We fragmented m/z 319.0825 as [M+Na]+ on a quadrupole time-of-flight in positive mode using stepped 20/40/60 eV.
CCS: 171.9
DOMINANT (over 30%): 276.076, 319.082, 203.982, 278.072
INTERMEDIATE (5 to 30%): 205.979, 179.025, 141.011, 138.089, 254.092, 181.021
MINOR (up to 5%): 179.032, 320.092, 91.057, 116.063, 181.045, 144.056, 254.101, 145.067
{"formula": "C14H17ClN2O3", "smiles": "N1(CCOC)C(=O)NC2CC1(C)Oc1c(Cl)cccc12", "name": "6-chloro-10-(2-methoxyethyl)-9-methyl-8-oxa-10,12-diazatricyclo[7.3.1.0,2,7]trideca-2,4,6-trien-11-one"}
